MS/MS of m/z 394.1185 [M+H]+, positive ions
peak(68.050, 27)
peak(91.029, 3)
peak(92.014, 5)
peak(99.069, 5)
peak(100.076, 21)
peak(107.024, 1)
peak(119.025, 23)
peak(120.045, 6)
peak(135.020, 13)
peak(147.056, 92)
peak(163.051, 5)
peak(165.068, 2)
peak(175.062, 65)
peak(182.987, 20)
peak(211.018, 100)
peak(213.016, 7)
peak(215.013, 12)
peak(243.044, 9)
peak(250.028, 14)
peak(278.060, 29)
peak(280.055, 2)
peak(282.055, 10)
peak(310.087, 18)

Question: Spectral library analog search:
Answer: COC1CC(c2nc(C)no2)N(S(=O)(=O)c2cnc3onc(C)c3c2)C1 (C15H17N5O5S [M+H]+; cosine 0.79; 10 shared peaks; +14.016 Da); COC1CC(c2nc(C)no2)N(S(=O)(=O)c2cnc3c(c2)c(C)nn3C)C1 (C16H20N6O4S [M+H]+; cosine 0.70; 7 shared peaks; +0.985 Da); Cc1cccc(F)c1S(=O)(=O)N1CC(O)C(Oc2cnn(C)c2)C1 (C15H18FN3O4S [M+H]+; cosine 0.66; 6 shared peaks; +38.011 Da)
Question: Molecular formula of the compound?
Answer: C16H19N5O5S
Question: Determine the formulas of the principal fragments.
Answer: 278.060 C12H12N3O3S+, 147.056 C8H7N2O+, 68.050 C4H6N+
Question: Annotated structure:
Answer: CCc1noc2ncc(S(=O)(=O)N3CC(OC)CC3c3nc(C)no3)cc12
Question: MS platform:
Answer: Bruker timsTOF Pro 2
Question: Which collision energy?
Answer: 40 eV
Question: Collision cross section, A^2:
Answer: 188.1
